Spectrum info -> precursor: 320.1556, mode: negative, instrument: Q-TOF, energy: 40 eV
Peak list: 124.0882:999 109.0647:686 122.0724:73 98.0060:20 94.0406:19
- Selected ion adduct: [M-H]-
- Neutral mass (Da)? 321.1623
- Best-matching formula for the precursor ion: C15H22N5OS-
- The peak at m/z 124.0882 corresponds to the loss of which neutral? C9H12N2OS
- MolecularFormula: C15H23N5OS
- How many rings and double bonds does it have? 7
- Can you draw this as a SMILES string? CCc1cc(NC(=O)NC(C)(CC)c2nc(C)cs2)n(C)n1
